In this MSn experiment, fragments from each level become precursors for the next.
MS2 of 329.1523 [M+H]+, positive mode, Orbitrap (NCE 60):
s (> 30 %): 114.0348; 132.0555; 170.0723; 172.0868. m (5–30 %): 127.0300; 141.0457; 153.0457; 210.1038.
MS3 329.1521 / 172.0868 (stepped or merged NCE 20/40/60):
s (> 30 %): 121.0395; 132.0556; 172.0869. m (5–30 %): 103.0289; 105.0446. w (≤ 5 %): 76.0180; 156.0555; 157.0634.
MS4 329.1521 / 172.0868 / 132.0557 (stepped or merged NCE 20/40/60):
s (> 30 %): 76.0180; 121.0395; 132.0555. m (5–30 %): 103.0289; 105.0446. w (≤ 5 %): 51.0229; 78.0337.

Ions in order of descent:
C16H18FN6O+, minus C6H8FN3O gives C10H10N3+, minus C3H4 gives C7H6N3+
FORMULA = C16H17FN6O
SMILES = Cc1nc(N(C)CC2CN(c3ccc(C#N)cn3)C2)[nH]c(=O)c1F
